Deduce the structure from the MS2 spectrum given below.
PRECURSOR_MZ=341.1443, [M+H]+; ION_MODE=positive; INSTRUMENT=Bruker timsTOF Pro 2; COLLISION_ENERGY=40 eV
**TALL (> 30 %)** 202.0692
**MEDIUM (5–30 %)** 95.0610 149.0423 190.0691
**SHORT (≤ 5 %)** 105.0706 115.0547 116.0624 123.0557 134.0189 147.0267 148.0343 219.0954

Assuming [M+H]+, subtracting the adduct gives 341.1443 - 1.0073 = 340.1370 Da for the neutral.
10 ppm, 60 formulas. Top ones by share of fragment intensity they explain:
C15H21FN4O2S +0.3 ppm, 100%
C18H20N4OS +3.6 ppm, 100%
C10H16N10O4 +4.2 ppm, 100%
C15H24N4OS2 -6.3 ppm, 100%
Tied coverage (C18H20N4OS / C10H16N10O4). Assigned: C18H20N4OS | +3.6 ppm | RDBE 11
My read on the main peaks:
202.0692 C12H12NS+, loss of C6H9N3O
190.0691 C11H12NS+, loss of C7H9N3O
95.0610 C5H7N2+, loss of C13H14N2OS
Matched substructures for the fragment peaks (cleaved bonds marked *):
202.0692 *CCc1nc(-c2ccccc2)c(C)s1
190.0691 *Cc1nc(-c2ccccc2)c(C)s1
95.0610 *Cn1ccc(C)n1
Hence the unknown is C(C(=O)NCCc1nc(-c2ccccc2)c(C)s1)n1ccc(C)n1, corresponding to C18H20N4OS.
